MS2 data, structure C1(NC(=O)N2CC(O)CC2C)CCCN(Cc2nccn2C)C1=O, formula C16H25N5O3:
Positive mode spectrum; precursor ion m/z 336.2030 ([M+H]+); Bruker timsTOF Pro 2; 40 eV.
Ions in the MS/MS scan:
86.024[4]; 95.061[100]; 102.092[2]; 125.072[6]; 153.067[7]; 235.119[50]
